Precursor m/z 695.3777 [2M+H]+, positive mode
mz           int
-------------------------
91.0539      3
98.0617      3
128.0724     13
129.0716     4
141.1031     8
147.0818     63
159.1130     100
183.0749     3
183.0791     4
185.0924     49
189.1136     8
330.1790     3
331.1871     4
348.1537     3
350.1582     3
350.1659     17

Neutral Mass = 347.1845
Formula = C18H25N3O4
Fragments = 185.0924 C8H13N2O3+, 159.1130 C7H15N2O2+, 147.0818 C10H11O+, 141.1031 C7H13N2O+, 128.0724 C6H10NO2+
Smiles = CNC(=O)CC1CN(C(=O)NCc2ccc3c(c2)CCOC3)CC1O
Instrument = Bruker timsTOF Pro 2
Collision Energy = 60 eV
Ccs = 248.5
